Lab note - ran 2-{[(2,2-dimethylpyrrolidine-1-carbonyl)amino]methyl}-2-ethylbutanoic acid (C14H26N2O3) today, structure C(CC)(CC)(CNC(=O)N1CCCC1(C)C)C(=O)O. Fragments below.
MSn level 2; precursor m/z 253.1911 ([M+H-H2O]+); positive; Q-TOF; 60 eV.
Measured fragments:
84.081   100 | 83.085   22 | 81.070   5 | 98.098   5 | 126.090   3 | 82.066   3
